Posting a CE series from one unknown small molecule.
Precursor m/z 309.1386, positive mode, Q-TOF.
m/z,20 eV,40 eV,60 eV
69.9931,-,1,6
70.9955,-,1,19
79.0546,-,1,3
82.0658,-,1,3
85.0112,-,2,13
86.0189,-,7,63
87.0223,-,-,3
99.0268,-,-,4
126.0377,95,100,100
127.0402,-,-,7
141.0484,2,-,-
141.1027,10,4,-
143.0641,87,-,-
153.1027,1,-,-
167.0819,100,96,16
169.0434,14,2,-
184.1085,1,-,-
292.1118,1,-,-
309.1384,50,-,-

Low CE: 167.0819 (C8H11N2O2+) most intense. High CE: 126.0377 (C6H8NS+) most intense.
ADDUCT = [M+H]+
FRAGMENTS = 169.0434 C7H9N2OS+, 167.0819 C8H11N2O2+, 143.0641 C6H11N2S+, 141.1027 C7H13N2O+, 126.0377 C6H8NS+
FORMULA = C14H20N4O2S
SMILES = Cc1nc(CNC(=O)Nc2cc(C(C)(C)C)on2)sc1C
